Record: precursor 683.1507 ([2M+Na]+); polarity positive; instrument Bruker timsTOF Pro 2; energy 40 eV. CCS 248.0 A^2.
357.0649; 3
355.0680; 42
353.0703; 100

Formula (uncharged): C14H19ClN2O3S. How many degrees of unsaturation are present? 6.
